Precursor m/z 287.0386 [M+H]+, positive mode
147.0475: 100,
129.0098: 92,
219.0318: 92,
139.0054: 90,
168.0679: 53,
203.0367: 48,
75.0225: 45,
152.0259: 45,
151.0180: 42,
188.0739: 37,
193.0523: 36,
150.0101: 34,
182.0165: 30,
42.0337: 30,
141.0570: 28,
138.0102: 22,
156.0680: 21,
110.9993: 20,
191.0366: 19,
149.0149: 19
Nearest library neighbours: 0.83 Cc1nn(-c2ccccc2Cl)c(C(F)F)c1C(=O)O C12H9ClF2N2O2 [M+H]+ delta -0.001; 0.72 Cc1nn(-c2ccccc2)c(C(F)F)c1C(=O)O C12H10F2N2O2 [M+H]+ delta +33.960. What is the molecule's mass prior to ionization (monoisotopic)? 286.0321. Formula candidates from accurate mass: C10H5F3N4O3 (-0.2 ppm), C9H16Cl2N2O2S (+1.3 ppm), C10H13F3O2S2 (+1.5 ppm), C12H9ClF2N2O2 (-2.6 ppm), C13H13ClFO2P (-4.4 ppm); 26 CHNOPSFCl formulas within 5 ppm. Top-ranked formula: C12H9ClF2N2O2. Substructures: carboxylic acid, benzene ring, pyrazole, aryl chloride. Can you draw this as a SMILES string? Cc1nn(-c2cccc(Cl)c2)c(C(F)F)c1C(=O)O. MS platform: Orbitrap ID-X. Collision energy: 60% (normalized).
